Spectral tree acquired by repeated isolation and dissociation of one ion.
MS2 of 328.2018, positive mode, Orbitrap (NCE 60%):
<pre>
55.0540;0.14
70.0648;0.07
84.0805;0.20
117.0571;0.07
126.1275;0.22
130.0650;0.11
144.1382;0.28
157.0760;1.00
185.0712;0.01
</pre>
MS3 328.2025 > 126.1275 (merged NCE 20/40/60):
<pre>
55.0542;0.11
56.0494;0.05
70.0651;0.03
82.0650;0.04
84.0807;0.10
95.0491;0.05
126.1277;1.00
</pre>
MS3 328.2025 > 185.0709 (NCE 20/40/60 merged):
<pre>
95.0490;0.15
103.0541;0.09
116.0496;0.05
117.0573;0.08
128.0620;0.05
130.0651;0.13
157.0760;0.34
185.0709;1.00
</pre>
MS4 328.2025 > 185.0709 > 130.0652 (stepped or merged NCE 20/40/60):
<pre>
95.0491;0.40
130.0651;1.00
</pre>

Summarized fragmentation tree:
C19H26N3O2+ -(C11H10N2O2)-> C8H16N+
C19H26N3O2+ -(C8H17NO)-> C11H9N2O+ -(C2HNO)-> C9H8N+
Note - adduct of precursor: [M+H]+
What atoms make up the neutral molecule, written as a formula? C19H25N3O2
Can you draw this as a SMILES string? C(C)C1(CO)CCN(C(=O)Cc2ccn(-c3ccccc3)n2)CC1
